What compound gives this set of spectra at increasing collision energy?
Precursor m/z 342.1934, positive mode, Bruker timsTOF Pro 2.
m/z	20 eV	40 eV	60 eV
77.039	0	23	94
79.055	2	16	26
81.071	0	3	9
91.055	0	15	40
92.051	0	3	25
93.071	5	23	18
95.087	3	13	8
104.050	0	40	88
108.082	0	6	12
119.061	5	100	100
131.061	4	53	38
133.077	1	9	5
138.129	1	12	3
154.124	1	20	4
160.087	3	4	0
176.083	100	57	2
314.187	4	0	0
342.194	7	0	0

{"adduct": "[M+H]+", "fragments": "154.124 C9H16NO+; 138.129 C9H16N+; 108.082 C7H10N+; 95.087 C7H11+; 93.071 C7H9+; 92.051 C6H6N+; 91.055 C7H7+; 79.055 C6H7+", "formula": "C18H23N5O2", "smiles": "c1ccccc1-c1nnnn1CC(=O)NCC1CCOC2(CCC2)C1"}
